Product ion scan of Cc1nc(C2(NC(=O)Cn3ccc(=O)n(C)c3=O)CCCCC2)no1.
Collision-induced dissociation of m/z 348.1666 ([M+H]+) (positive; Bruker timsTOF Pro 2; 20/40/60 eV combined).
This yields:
abundant [> 30 %]: 82.0292; 123.0927 [C7H11N2+]; 139.0512 [C6H7N2O2+]; 165.1031 [C9H13N2O+]; 167.0460 [C7H7N2O3+]; 184.0725 [C7H10N3O3+]
less abundant [5–30 %]: 79.0548 [C6H7+]; 81.0702 [C6H9+]; 98.0972 [C6H12N+]; 106.0659 [C7H8N+]; 127.0509 [C5H7N2O2+]; 348.1663 [C16H22N5O4+]
